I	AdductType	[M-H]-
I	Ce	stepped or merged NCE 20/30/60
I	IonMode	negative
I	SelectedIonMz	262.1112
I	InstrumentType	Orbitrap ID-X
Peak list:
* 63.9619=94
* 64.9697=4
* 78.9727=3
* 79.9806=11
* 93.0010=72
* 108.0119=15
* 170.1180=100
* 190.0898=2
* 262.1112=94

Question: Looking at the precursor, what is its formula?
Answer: C11H20NO4S-
Question: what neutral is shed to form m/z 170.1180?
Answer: C2H4O2S
Question: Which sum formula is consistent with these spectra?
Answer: C11H21NO4S
Question: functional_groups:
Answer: carboxylic acid; sulfonamide
Question: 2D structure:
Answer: CCS(=O)(=O)NC(CC1CCCCC1)C(=O)O
